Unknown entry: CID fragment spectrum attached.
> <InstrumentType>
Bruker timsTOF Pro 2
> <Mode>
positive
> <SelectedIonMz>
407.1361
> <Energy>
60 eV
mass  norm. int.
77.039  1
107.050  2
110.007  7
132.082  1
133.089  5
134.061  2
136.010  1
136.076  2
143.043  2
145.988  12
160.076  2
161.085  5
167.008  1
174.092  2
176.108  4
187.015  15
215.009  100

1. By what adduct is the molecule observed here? [M+H]+
2. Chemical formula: C19H20F2N4O2S
3. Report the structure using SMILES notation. COc1cccc(N2CCC(NC(=O)c3cc4c(C(F)F)nn(C)c4s3)C2)c1
